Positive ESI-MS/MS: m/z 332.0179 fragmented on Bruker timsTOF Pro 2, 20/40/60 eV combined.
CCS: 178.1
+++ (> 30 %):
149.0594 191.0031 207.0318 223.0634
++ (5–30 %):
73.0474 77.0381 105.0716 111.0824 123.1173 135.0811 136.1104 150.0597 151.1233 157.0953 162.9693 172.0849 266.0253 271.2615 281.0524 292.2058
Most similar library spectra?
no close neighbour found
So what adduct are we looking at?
[M+H]+
What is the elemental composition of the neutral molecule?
C13H14ClNO3S2
Ion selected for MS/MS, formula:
C13H15ClNO3S2+
Structure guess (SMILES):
COc1ccccc1CCNS(=O)(=O)c1ccc(Cl)s1
What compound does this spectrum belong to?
5-chloro-N-[2-(2-methoxyphenyl)ethyl]thiophene-2-sulfonamide
